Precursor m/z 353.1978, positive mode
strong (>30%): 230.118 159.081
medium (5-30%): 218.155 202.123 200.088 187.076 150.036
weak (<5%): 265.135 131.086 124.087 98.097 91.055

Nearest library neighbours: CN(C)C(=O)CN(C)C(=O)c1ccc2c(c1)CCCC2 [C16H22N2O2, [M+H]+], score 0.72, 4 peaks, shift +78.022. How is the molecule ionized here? [M+H]+. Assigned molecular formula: C20H24N4O2. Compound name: 2-(6,7-dimethyl-1-benzofuran-3-yl)-1-[2-(1-methyl-1H-pyrazol-4-yl)piperazin-1-yl]ethan-1-one. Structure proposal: Cc1ccc2c(CC(=O)N3CCNCC3c3cnn(C)c3)coc2c1C. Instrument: Bruker timsTOF Pro 2. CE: 40 eV. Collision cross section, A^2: 190.4.
